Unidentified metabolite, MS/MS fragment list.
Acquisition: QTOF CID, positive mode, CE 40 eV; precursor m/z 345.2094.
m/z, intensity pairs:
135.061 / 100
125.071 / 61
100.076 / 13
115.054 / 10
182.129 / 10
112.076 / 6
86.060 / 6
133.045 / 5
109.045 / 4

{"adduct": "[M+H]+", "neutral_mass": "344.2012", "precursor_ion": "C19H26FN4O+", "fragments": "182.129 C9H16N3O+; 135.061 C9H8F+; 133.045 C9H6F+; 125.071 C6H9N2O+; 115.054 C9H7+; 112.076 C6H10NO+; 100.076 C5H10NO+; 86.060 C4H8NO+", "diagnostic_ions": "109.045 = fluorobenzyl, 100.076 = methylene-morpholinium", "formula": "C19H25FN4O", "rdbe": "9", "groups": "secondary amine, tertiary amine, benzene ring, morpholine, pyrazole, aryl fluoride", "smiles": "CN1CCOC(CNC2CCc3ccc(F)cc32)C1c1ccnn1C"}
